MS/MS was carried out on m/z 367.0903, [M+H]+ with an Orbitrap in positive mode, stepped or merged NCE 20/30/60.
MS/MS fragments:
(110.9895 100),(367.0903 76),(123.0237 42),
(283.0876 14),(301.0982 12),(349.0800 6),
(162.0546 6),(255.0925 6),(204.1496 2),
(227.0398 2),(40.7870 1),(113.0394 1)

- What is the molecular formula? C20H15FN2O2S
- Any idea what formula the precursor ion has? C20H16FN2O2S+
- Molecular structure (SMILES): O=C(Nc1ccc2c(c1)N(C(=O)c1cccs1)CC2)c1ccc(F)cc1
